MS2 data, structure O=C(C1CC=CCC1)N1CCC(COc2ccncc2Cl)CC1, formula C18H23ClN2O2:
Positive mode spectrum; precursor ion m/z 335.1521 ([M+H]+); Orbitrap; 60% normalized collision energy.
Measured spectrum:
{(98.096, 100) <C6H12N+>, (81.070, 21) <C6H9+>, (130.005, 8) <C5H5ClNO+>, (79.054, 3) <C6H7+>, (44.049, 3) <C2H6N+>}
